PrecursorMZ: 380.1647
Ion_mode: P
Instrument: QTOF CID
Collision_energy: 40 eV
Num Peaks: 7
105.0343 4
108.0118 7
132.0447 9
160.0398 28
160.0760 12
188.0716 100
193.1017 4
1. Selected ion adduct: [M+H]+
2. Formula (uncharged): C18H25N3O4S
3. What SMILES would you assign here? CCOc1ccc2cc(C(=O)N3CCC(CNS(C)(=O)=O)CC3)[nH]c2c1
4. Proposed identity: N-{[1-(6-ethoxy-1H-indole-2-carbonyl)piperidin-4-yl]methyl}methanesulfonamide
